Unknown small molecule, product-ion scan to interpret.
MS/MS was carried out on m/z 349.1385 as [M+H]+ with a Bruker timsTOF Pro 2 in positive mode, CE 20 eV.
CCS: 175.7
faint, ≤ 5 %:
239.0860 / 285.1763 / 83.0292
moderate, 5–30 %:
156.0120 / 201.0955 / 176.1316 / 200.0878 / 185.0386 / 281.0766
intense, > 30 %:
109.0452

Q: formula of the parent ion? C18H22FN2O2S+. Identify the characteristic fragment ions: 109.0452 = fluorobenzyl. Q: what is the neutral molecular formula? C18H21FN2O2S. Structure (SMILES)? O=S(=O)(NC1CCCC1)c1ccc(NCc2ccc(F)cc2)cc1.
